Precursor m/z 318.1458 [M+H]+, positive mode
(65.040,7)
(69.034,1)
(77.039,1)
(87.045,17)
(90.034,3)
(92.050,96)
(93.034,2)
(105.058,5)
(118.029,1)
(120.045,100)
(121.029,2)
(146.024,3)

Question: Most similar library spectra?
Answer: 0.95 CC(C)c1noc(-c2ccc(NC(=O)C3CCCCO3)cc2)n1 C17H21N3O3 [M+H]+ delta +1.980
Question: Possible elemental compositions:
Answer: C16H19N3O4 (+3.1 ppm), C10H20N7O3P (+6.3 ppm), C13H23N3O4S (-7.6 ppm), C10H24ClN3O6 (+10.0 ppm); 42 CHNOPSFCl formulas within 10 ppm
Question: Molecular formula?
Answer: C16H19N3O4
Question: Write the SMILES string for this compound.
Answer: CC(C)c1noc(-c2ccc(NC(=O)C3COCCO3)cc2)n1
Question: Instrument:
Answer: Bruker timsTOF Pro 2
Question: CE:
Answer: 60 eV
Question: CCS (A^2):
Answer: 184.2
